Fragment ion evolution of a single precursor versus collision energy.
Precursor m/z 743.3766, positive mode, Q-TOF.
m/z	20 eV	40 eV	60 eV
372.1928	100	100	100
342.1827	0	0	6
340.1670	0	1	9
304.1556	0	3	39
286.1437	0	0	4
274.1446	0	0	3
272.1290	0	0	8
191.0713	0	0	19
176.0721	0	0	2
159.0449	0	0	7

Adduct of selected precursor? [2M+H]+
Fragment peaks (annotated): 372.1928 C20H26N3O4+; 191.0713 C11H11O3+
What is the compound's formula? C20H25N3O4
Translate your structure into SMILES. COC1(c2cccc(C(=O)NC3CC(Cn4ccnc4)CC3O)c2)COC1
